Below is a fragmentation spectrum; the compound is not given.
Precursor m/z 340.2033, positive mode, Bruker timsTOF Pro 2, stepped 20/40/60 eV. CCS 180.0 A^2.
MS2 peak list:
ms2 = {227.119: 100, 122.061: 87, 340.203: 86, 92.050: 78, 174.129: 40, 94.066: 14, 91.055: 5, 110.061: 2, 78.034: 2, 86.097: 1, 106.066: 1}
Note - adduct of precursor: [M+H]+
For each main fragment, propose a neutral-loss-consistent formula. 227.119 C14H15N2O+; 122.061 C7H8NO+; 92.050 C6H6N+
Annotate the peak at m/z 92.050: C6H6N+
Which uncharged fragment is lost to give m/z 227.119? C6H11NO
Which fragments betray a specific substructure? 91.055 = benzyl/tropylium
Give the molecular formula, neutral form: C20H25N3O2
rdbe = 10
Which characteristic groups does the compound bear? amide, methoxy, secondary amine, benzene ring, pyridine, piperidine
Identify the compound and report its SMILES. COc1ncccc1CNC(C(=O)N1CCCCC1)c1ccccc1
